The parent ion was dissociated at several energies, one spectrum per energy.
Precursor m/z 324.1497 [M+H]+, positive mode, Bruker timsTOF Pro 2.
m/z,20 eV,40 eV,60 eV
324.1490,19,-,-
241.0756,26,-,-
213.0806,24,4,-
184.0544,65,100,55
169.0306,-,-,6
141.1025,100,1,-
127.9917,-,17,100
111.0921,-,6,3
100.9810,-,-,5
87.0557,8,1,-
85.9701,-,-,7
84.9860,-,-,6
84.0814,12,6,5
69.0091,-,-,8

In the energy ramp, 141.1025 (C7H13N2O+) starts as the base peak and 127.9917 (C3H2N3OS+) ends as it.
FRAGMENTS	241.0756 C9H13N4O2S+; 213.0806 C8H13N4OS+; 184.0544 C7H10N3OS+; 141.1025 C7H13N2O+; 127.9917 C3H2N3OS+; 84.0814 C5H10N+
FORMULA	C14H21N5O2S
SMILES	CC(C)(C)c1nnc(NC(=O)N2CC(=O)N(CC3CC3)C2)s1
NAME	N-(5-tert-butyl-1,3,4-thiadiazol-2-yl)-3-(cyclopropylmethyl)-4-oxoimidazolidine-1-carboxamide
